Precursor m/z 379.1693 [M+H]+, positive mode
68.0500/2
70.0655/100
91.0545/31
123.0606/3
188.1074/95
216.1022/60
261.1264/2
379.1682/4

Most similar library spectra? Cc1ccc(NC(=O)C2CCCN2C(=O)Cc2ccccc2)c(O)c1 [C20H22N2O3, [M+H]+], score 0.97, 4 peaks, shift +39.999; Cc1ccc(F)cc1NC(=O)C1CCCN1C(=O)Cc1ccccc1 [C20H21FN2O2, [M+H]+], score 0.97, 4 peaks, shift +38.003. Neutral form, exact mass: 378.1613. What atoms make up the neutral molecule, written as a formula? C19H26N2O4S. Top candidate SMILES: O=S1(=O)CCN(C(=O)C2CCCN2C(=O)Cc2ccccc2)CC1(C)C. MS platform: Bruker timsTOF Pro 2. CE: stepped 20/40/60 eV. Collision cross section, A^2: 187.2.
